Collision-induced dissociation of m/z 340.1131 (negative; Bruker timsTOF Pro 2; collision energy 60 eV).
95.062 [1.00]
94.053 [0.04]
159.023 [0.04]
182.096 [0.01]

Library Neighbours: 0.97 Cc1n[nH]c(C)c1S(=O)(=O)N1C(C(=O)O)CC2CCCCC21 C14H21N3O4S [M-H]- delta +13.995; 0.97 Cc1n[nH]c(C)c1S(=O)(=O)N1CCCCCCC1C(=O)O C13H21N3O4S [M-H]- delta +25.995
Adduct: [M-H]-
Candidate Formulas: C15H20FN3O3S (-1.7 ppm), C18H19N3O2S (+1.7 ppm), C15H23ClF3NS (+3.5 ppm); 63 CHNOPSFCl formulas within 10 ppm
Formula: C18H19N3O2S
Smiles: Cc1n[nH]c(C)c1S(=O)(=O)Nc1ccccc1Cc1ccccc1
